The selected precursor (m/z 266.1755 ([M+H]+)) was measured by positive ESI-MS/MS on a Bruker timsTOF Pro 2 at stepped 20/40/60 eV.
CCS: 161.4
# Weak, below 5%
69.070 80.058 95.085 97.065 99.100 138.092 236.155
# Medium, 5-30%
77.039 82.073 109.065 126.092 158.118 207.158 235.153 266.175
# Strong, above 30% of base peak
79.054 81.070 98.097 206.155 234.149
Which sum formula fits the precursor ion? C15H24NO3+
Exercise: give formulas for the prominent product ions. 234.149 C14H20NO2+; 206.155 C13H20NO+; 98.097 C6H12N+; 81.070 C6H9+; 79.054 C6H7+
So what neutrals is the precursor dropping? CH4O (methanol) to 234.149
Predicted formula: C15H23NO3
Proposed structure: COC(=O)C1(CNC(=O)C2CC=CCC2)CCCC1
